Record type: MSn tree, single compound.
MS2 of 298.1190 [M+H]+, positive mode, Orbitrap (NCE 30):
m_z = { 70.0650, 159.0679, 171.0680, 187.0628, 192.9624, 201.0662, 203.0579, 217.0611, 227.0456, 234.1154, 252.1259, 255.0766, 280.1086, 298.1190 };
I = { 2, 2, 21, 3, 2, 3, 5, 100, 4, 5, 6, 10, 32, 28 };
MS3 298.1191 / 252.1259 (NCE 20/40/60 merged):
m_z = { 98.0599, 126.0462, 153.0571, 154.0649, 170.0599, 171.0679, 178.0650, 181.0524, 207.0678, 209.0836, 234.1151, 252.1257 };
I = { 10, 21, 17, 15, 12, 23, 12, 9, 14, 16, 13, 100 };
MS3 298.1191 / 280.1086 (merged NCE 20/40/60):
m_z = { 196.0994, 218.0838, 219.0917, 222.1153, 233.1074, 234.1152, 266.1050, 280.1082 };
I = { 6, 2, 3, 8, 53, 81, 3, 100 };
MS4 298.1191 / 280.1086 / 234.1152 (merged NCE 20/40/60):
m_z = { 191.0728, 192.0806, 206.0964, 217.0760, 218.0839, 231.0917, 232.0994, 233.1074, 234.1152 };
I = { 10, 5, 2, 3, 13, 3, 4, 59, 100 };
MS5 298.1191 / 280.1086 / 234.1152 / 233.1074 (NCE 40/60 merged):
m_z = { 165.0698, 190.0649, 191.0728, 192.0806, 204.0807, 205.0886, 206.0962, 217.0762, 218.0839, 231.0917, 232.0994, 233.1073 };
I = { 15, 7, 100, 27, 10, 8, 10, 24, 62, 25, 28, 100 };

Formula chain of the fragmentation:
C16H16N3O3+, minus NO2 gives C16H16N2O+
C16H16N3O3+, minus H2O gives C16H14N3O2+, minus NO2 gives C16H14N2+, minus H gives C16H13N2+
1. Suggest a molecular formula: C16H15N3O3
2. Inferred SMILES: CN(C)C=CC(=O)c1ccnc(-c2ccc([N+](=O)[O-])cc2)c1
